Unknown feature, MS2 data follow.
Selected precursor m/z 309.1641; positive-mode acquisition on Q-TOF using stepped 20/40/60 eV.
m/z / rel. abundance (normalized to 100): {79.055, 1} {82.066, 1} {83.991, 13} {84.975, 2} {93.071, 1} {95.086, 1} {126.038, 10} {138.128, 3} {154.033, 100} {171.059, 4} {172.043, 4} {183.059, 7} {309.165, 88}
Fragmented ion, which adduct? [M+H]+. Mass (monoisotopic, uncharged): 308.1558. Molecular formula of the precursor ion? C16H25N2O2S+. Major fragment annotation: 154.033 C7H8NOS+, 126.038 C6H8NS+, 83.991 C3H2NS+. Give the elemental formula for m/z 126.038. C6H8NS+. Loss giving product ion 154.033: C9H17NO. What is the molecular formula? C16H24N2O2S. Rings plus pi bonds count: 6. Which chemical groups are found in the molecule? amide, piperidine, thiazole. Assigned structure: CC(C)c1nc(C(=O)N2CCC(C3CCCO3)CC2)cs1. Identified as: 4-(oxolan-2-yl)-1-[2-(propan-2-yl)-1,3-thiazole-4-carbonyl]piperidine.
